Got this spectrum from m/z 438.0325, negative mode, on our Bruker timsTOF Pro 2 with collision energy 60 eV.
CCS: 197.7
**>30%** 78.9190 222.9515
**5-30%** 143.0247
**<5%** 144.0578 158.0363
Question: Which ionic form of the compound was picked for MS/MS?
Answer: [M-H]-
Question: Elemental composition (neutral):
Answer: C18H14BrN7O2
Question: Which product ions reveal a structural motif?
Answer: 78.9190 = bromide
Question: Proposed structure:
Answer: O=C(CCn1cnc2ccc(Br)cc2c1=O)Nc1cccc(-n2cnnn2)c1
Question: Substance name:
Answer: 3-(6-bromo-4-oxo-3,4-dihydroquinazolin-3-yl)-N-[3-(1H-1,2,3,4-tetrazol-1-yl)phenyl]propanamide
